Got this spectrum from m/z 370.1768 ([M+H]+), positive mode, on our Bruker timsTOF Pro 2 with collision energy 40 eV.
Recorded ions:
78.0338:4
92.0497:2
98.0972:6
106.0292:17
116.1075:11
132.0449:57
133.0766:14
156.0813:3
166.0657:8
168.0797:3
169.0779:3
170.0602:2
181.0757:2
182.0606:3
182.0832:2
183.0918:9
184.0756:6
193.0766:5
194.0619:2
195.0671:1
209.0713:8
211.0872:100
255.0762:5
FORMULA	C20H23N3O4
SMILES	CC1CN(Cc2ccccc2NC(=O)c2ccc(C(=O)O)nc2)CC(C)O1
